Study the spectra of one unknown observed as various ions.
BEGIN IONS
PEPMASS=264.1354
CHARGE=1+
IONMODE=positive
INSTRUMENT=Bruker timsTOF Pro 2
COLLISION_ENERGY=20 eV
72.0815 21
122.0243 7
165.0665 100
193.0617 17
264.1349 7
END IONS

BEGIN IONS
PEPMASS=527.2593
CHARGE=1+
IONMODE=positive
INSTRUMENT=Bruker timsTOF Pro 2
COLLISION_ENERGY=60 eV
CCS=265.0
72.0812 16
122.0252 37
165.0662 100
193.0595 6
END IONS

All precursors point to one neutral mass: 263.1281 from 264.1354 as [M+H]+, 263.1260 from 527.2593 as [2M+H]+.
Best-fit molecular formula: C13H17N3O3. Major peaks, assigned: from the [M+H]+ precursor, 193.0617 C9H9N2O3+, 165.0665 C8H9N2O2+, 122.0243 C6H4NO2+, 72.0815 C4H10N+. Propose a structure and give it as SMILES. O=C(NC(C)C(=O)N1CCCC1)c1cncc(O)c1. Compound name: 5-hydroxy-N-[(2S)-1-oxo-1-(pyrrolidin-1-yl)propan-2-yl]pyridine-3-carboxamide.
